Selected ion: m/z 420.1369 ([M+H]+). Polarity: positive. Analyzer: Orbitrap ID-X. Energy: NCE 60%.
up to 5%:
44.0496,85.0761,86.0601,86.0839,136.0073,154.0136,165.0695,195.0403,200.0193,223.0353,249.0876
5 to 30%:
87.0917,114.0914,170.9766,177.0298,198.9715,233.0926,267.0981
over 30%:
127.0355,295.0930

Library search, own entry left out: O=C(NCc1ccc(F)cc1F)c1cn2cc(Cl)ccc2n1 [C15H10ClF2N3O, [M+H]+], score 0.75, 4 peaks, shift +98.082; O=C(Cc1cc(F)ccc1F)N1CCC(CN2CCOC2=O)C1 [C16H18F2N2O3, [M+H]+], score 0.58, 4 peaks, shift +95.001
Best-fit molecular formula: C20H19F2N3O5
Annotated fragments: 233.0926 C12H13N2O3+, 195.0403 C8H7N2O4+, 177.0298 C8H5N2O3+, 127.0355 C7H5F2+, 114.0914 C6H12NO+, 44.0496 C2H6N+
Loss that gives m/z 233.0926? C8H7F2NO2
Substructures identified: amide, lactam, benzene ring, pyridine, aryl fluoride
What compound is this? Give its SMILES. CC1CCOC2Cn3cc(C(=O)NCc4ccc(F)cc4F)c(=O)c(O)c3C(=O)N12
Can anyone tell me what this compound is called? Dolutegravir
